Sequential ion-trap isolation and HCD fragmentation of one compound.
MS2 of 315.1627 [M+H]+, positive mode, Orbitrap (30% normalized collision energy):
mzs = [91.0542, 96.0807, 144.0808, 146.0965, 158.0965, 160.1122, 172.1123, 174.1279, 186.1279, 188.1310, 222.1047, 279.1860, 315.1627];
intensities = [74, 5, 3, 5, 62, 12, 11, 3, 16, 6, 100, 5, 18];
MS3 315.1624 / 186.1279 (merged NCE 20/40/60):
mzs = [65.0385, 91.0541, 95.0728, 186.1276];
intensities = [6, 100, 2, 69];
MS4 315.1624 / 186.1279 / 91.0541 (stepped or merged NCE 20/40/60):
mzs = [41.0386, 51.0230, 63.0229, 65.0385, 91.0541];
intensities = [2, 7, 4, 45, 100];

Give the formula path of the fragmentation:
C19H24ClN2+, minus C6H8ClN gives C13H16N+, minus C6H9N gives C7H7+
Deduce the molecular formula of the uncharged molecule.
C19H23ClN2
Structure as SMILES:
ClC1(CNc2ccccc2)CCN(Cc2ccccc2)CC1
